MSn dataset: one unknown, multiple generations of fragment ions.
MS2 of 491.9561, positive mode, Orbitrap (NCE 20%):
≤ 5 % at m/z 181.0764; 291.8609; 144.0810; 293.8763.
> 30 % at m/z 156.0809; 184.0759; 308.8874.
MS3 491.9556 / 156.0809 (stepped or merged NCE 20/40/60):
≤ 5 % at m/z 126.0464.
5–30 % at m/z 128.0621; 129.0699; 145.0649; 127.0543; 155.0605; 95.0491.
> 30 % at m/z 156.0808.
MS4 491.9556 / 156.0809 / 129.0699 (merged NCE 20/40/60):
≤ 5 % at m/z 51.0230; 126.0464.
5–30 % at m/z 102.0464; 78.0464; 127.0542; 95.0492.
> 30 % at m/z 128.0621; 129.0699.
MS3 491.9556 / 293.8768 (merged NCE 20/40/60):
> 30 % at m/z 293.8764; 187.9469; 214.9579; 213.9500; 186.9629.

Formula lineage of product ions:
C19H16Br2N3O3+, minus C8H6Br2N2O3 gives C11H10N+, minus CHN gives C10H9+
C19H16Br2N3O3+, minus C12H10N2O gives C7H6Br2NO2+
Question: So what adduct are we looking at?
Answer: [M+H]+
Question: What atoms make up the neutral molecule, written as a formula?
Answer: C19H15Br2N3O3
Question: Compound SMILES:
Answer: O=C(CNc1ccc2ccccc2c1)NN=Cc1cc(Br)c(O)c(Br)c1O
